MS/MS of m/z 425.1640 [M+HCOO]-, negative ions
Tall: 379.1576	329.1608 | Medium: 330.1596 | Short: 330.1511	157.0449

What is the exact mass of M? 380.1660. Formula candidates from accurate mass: C15H27Cl2FN6 (-0.1 ppm), C18H22F2N4O3 (-0.5 ppm), C12H28Cl2F2N6O (-3.1 ppm), C13H28F3N2O5P (-7.9 ppm); 94 CHNOPSFCl formulas within 10 ppm. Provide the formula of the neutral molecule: C18H22F2N4O3. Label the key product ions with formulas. 379.1576 C18H21F2N4O3-; 329.1608 C17H21N4O3-. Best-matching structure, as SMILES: Cc1noc(C2CCN(C(=O)NCCc3ccccc3OC(F)F)CC2)n1. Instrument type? Bruker timsTOF Pro 2. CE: 20 eV. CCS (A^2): 195.7.
